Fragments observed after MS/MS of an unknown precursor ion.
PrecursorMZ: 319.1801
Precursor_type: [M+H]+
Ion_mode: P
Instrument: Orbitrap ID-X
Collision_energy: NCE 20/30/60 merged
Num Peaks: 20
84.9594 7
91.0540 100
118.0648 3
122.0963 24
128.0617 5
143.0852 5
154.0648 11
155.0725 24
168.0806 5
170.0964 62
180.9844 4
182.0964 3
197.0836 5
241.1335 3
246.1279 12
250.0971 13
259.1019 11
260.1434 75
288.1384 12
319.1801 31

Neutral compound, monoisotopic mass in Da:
318.1732
Molecular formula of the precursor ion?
C21H23N2O+
MS2 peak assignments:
288.1384 C20H18NO+, 197.0836 C13H11NO+, 170.0964 C12H12N+, 168.0806 C12H10N+, 155.0725 C11H9N+, 154.0648 C11H8N+, 122.0963 C8H12N+, 91.0540 C7H7+
Fragment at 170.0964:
C12H12N+
Neutral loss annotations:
CH5N (methylamine) to 288.1384
Which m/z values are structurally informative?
91.0540 = benzyl/tropylium
Which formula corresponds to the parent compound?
C21H22N2O
Ring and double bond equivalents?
12
Functional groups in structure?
amide, benzene ring
Which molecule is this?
N-benzyl-N-methyl-2-[1-(4-methylphenyl)-1H-pyrrol-2-yl]acetamide
What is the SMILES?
N(C)(Cc1ccccc1)C(=O)Cc1cccn1-c1ccc(C)cc1
